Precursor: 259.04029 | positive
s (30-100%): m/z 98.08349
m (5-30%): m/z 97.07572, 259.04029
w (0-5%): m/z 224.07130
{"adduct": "[M+H]+", "neutral_mass": "258.0327", "formula": "C11H12Cl2N2O", "fragments": "98.08349 C5H10N2+; 97.07572 C5H9N2+", "rdbe": "6", "class": "Halobenzenes", "groups": "benzene ring; aryl chloride", "smiles": "CC(Oc1c(Cl)cccc1Cl)C1=NCCN1", "name": "Lofexidine", "instrument": "Orbitrap ID-X", "collision_energy": "NCE 20"}
